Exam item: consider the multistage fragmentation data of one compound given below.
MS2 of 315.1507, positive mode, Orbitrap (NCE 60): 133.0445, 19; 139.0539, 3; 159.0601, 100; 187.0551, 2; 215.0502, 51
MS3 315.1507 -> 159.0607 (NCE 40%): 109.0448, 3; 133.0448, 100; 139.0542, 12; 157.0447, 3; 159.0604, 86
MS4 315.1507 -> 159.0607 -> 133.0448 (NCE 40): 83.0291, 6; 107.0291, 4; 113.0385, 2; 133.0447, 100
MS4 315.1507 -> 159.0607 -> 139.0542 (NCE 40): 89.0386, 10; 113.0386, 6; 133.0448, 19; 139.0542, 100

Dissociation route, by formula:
C18H20FN2O2+ -(C7H12N2O2)-> C11H8F+ -(C2H2)-> C9H6F+
C18H20FN2O2+ -(C7H12N2O2)-> C11H8F+ -(FH)-> C11H7+
{"adduct": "[M+H]+", "formula": "C18H19FN2O2", "smiles": "O=C(c1ccc(Oc2ccc(F)cc2)cc1)N1CCCNCC1"}
